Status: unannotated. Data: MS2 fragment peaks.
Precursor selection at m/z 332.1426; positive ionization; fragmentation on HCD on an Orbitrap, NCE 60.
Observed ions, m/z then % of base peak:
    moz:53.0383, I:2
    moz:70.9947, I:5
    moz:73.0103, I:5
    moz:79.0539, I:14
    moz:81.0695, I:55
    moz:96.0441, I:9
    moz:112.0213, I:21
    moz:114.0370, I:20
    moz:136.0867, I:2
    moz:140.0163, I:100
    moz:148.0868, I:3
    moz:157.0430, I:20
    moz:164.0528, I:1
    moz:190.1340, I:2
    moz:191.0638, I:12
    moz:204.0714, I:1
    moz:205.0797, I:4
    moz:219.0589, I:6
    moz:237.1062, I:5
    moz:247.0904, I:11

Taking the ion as [M+H]+, the neutral mass is 332.1426 - 1.0073 = 331.1353 Da.
The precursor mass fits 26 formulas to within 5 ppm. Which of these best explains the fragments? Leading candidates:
C17H21N3O2S -0.4 ppm, 100%
C12H22ClN7S +2.2 ppm, 97%
C14H22FN3O3S -3.8 ppm, 94%
C10H18FN9OS +4.3 ppm, 100%
Candidate C17H21N3O2S preferred (-0.4 ppm, RDBE 9); candidates such as C10H18FN9OS achieve the same coverage only with more heteroatom kinds.
Fragment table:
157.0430 C6H9N2OS+, loss of C11H13NO
140.0163 C6H6NOS+, loss of C11H16N2O
114.0370 C5H8NS+, loss of C12H14N2O2
112.0213 C5H6NS+, loss of C12H16N2O2
81.0695 C6H9+, loss of C11H13N3O2S
The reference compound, Cc1nc(C)c(C(=O)NC2CCC(Oc3ccccn3)CC2)s1, has the formula C17H21N3O2S.
